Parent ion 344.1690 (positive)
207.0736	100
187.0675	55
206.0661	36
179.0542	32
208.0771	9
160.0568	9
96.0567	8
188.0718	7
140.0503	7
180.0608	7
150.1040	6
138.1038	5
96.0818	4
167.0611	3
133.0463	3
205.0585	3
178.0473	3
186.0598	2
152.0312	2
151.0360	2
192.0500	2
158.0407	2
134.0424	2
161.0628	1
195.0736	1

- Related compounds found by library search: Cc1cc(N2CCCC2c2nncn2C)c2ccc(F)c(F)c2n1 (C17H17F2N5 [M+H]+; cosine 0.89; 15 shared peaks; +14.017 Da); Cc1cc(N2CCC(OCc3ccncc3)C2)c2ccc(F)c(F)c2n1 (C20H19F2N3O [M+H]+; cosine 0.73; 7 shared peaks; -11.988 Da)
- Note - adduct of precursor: [M+H]+
- What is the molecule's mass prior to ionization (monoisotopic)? 343.1609
- Proposed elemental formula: C18H19F2N5
- Fragmentation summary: 207.0736 C11H9F2N2+, 206.0661 C11H8F2N2+, 187.0675 C11H8FN2+, 179.0542 C10H7F2N+, 160.0568 C10H7FN+
- Annotated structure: Cc1cc(NCc2nnc3n2CCCCC3)c2ccc(F)c(F)c2n1
- Instrument: Bruker timsTOF Pro 2
- Which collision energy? 60 eV
- Collision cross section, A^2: 185.4
